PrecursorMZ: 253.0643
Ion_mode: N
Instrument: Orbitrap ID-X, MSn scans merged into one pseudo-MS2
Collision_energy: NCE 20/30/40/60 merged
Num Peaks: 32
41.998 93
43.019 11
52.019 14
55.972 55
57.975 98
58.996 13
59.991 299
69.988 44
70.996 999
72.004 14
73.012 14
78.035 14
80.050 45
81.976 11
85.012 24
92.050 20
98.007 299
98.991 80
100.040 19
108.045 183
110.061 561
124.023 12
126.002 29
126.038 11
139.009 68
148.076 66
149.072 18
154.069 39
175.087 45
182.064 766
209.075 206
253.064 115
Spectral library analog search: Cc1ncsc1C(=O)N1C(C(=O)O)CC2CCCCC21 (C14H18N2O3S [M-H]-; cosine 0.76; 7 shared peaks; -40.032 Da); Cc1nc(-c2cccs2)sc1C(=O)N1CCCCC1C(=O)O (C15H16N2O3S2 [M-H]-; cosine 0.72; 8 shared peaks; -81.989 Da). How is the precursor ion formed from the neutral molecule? [M-H]-. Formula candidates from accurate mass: C12H7FN6 (-0.2 ppm), C6H15ClN6OS (-0.3 ppm), C14H10F4 (-1.1 ppm), C11H14N2O3S (-3.7 ppm); 12 CHNOPSFCl formulas within 5 ppm. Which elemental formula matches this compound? C11H14N2O3S. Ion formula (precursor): C11H13N2O3S-. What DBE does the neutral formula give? 6. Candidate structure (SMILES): Cc1ncsc1C(=O)N1CCCCC1C(=O)O.
